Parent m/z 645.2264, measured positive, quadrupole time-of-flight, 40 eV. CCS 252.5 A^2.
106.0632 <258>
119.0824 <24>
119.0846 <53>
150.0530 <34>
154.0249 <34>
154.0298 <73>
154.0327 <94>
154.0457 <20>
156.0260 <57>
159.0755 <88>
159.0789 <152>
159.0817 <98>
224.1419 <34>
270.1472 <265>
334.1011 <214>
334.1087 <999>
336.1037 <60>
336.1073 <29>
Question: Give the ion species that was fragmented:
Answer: [2M+Na]+
Question: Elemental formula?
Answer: C15H21NO4S
Question: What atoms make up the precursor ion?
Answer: C30H42N2NaO8S2+
Question: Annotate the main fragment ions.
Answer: 334.1087 C15H21NNaO4S+; 154.0298 C5H9NNaOS+; 150.0530 C6H9NNaO2+; 119.0846 C9H11+; 106.0632 C5H9NNa+
Question: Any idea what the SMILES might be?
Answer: CCc1ccc(CS(=O)(=O)N(CC(=O)O)C2CCC2)cc1
